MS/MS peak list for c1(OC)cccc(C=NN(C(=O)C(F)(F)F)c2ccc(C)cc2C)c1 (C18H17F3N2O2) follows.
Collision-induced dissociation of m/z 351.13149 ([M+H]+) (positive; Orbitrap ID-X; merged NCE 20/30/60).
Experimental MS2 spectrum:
77.03829 2 C6H5+
79.05397 4 C6H7+
91.05401 15 C7H7+
93.06964 12 C7H9+
94.04112 7 C6H6O+
95.04893 14 C6H7O+
103.05403 7 C8H7+
105.06965 7 C8H9+
109.06458 23 C7H9O+
119.07275 3 C8H9N+
121.06457 41
136.07546 100 C8H10NO+
147.06771 6 C9H9NO+
147.09167 3 C9H11N2+
148.07562 7 C9H10NO+
196.05699 8 C10H8F2NO+
215.07956 3 C10H10F3N2+
216.06343 56 C10H9F3NO+
217.07128 2 C10H10F3NO+
351.13228 10 C18H18F3N2O2+
